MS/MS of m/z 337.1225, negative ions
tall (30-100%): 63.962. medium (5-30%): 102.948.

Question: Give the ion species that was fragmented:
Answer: [M-H]-
Question: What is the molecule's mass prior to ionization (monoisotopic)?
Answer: 338.1300
Question: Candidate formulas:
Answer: C16H22N2O4S (-0.7 ppm), C19H18F4O (+1.2 ppm), C13H20F2N2O6 (+2.5 ppm), C22H17F3 (+4.6 ppm); 36 CHNOPSFCl formulas within 5 ppm
Question: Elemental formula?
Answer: C16H22N2O4S
Question: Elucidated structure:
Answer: CC(=O)NCC(=O)N1CCC(S(=O)(=O)Cc2ccccc2)CC1
Question: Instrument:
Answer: Orbitrap ID-X
Question: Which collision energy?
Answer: NCE 60%
